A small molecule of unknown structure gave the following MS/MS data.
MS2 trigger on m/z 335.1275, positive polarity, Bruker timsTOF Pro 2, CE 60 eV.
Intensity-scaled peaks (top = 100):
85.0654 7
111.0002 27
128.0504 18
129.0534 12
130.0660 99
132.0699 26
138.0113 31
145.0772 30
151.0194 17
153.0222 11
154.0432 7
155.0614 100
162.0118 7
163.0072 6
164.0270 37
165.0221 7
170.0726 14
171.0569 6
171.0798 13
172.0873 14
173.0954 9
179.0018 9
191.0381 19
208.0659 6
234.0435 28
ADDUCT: [M+H]+
FORMULA: C16H19ClN4O2
SMILES: Cc1cn(-c2ccccc2Cl)nc1NC(=O)NC1CCCOC1
NAME: 3-[1-(2-chlorophenyl)-4-methyl-1H-pyrazol-3-yl]-1-(oxan-3-yl)urea
